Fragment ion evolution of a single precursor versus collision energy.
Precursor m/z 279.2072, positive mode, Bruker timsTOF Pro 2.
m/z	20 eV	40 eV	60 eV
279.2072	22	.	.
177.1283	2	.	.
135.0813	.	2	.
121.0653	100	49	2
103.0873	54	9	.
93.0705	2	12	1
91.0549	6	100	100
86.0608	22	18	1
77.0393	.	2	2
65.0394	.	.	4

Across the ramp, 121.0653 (C8H9O+) is the base peak at the low end and 91.0549 (C7H7+) at the high end.
The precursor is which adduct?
[M+H]+
For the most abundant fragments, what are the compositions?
121.0653 C8H9O+; 103.0873 C4H11N2O+; 93.0705 C7H9+; 91.0549 C7H7+; 86.0608 C4H8NO+
What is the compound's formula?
C16H26N2O2
What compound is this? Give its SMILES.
CCN(C)C(=O)NC(Cc1ccccc1OC)C(C)C
